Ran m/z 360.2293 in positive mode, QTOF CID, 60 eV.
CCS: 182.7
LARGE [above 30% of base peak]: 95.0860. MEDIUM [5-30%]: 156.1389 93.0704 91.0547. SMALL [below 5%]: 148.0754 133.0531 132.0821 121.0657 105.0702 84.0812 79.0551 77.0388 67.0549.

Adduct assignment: [M+H]+
Enter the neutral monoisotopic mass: 359.2209
Proposed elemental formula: C20H29N3O3
Determine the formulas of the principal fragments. 156.1389 C9H18NO+; 95.0860 C7H11+; 93.0704 C7H9+
Annotation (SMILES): Cc1cc(C)cc(OCc2noc(CN(C)C3CCC(CO)CC3)n2)c1
Compound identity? {4-[({3-[(3,5-dimethylphenoxy)methyl]-1,2,4-oxadiazol-5-yl}methyl)(methyl)amino]cyclohexyl}methanol
